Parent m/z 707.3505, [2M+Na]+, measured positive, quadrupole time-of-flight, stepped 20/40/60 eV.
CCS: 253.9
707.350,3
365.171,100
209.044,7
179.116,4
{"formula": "C17H22N6O2", "fragments": "209.044 C9H6N4NaO+, 179.116 C8H16N2NaO+", "smiles": "CCNC(=O)C1CCCN(C(=O)Nc2ccc(-n3cccn3)nc2)C1"}
